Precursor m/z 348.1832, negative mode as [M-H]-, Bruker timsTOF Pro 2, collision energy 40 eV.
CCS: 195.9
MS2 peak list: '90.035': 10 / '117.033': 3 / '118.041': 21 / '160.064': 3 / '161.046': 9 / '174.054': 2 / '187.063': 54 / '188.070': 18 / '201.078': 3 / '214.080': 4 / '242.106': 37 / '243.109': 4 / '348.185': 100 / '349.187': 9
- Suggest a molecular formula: C20H23N5O
- SMILES: Cc1cccc(CN2CCC(NC(=O)c3cccc4nn[nH]c34)CC2)c1
- Compound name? N-{1-[(3-methylphenyl)methyl]piperidin-4-yl}-1H-1,2,3-benzotriazole-7-carboxamide
